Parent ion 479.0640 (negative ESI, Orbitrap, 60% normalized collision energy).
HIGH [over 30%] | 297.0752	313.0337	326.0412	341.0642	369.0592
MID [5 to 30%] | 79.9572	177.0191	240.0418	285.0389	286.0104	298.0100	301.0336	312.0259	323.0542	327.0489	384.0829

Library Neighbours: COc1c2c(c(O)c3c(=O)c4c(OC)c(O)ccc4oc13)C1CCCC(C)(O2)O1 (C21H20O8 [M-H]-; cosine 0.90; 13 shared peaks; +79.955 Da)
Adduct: [M-H]-
Candidate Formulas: C19H26Cl2N2O4S2 (+0.4 ppm), C20H21ClF4N2OS2 (-1.5 ppm), C22H22Cl2F4OS (+1.7 ppm), C21H20O11S (-2.8 ppm); 256 CHNOPSFCl formulas within 5 ppm
Formula: C21H20O11S
Fragments: 384.0829 C20H16O8-; 369.0592 C19H13O8-; 341.0642 C18H13O7-; 323.0542 C18H11O6-; 240.0418 C14H8O4-; 79.9572 O3S-
Class: Organoheterocyclic compounds > Benzopyrans > 1-benzopyrans
Smiles: COc1c2c(c(O)c3c(=O)c4c(OC)c(OS(=O)(=O)O)ccc4oc13)C1CCCC(C)(O2)O1
